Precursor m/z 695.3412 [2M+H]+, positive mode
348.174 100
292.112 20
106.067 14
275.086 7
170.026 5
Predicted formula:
C18H25N3O2S
Give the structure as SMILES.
CC(NCc1ccccc1S(=O)(=O)NC(C)(C)C)c1ccncc1
Exam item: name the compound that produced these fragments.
N-tert-butyl-2-({[1-(pyridin-4-yl)ethyl]amino}methyl)benzene-1-sulfonamide
Instrument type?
Bruker timsTOF Pro 2
CE:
stepped 20/40/60 eV
CCS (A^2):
249.6
